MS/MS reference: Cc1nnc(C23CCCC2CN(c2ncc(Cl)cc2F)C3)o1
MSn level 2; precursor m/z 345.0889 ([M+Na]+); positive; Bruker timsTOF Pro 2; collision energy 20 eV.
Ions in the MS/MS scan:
197.025 [1000] [C7H8ClFN2Na+]; 197.030 [328]; 196.087 [184]; 345.091 [145] [C15H16ClFN4NaO+]; 105.980 [25]
